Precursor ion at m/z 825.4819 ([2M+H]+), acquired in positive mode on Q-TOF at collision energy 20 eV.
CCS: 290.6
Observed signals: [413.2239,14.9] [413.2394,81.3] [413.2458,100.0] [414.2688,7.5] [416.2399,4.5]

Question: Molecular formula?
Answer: C22H29FN6O
Question: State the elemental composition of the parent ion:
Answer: C44H59F2N12O2+
Question: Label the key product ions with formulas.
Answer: 413.2458 C22H30FN6O+
